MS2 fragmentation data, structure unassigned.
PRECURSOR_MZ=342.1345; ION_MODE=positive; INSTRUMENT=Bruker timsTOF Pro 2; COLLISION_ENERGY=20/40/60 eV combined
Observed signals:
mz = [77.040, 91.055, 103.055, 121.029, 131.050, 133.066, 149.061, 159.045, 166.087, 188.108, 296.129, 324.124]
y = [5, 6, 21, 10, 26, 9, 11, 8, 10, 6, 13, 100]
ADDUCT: [M+H]+
FORMULA: C19H19NO5
SMILES: O=C(CCc1ccccc1C(=O)O)NCC1COc2ccccc2O1
